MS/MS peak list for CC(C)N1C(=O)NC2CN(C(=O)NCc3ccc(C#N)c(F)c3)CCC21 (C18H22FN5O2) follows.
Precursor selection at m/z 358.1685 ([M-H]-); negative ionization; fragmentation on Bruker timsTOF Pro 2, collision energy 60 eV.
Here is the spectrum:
Tall (30-100%): 120.025 [C7H3FN-]
Medium (5-30%): 100.020 [C7H2N-] 120.029 84.083 [C5H10N-] 180.114 [C9H14N3O-] 182.130 [C9H16N3O-]
Short (0-5%): 180.117 80.052 68.051 [C4H6N-] 97.042
CCS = 187.3
